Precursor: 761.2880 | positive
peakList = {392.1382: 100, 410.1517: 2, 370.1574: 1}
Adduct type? [2M+Na]+. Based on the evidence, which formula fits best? C20H20FN3O3. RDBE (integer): 12. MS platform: Bruker timsTOF Pro 2. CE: 20 eV. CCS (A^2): 272.8.
